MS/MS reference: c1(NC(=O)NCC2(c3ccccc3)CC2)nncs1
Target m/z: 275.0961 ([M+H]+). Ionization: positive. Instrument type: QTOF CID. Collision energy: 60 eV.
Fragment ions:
S [above 30% of base peak]: 102.012 [C2H4N3S+]
M [5-30%]: 75.001 77.039 [C6H5+] 91.055 [C7H7+] 103.055 [C8H7+]
W [below 5%]: 84.986 [C2HN2S+] 103.011 115.055 [C9H7+] 116.062 [C9H8+] 127.992 [C3H2N3OS+] 128.063 [C10H8+]
